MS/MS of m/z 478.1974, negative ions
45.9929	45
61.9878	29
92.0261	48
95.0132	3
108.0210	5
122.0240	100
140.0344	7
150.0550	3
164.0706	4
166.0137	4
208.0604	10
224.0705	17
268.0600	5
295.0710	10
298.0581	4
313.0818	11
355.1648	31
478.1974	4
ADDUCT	[M-H]-
NEUTRAL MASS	479.2056
FORMULA	C26H29N3O6
FRAGMENTS	355.1648 C20H23N2O4-, 313.0818 C16H13N2O5-, 295.0710 C16H11N2O4-, 268.0600 C15H10NO4-, 224.0705 C14H10NO2-, 208.0604 C10H10NO4-, 122.0240 C6H4NO2-, 45.9929 NO2-
SMILES	COC(=O)C1=C(C)NC(C)=C(C(=O)OCCN(C)Cc2ccccc2)C1c1cccc([N+](=O)[O-])c1
NAME	Nicardipine
INSTRUMENT	Orbitrap ID-X
COLLISION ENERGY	NCE 30
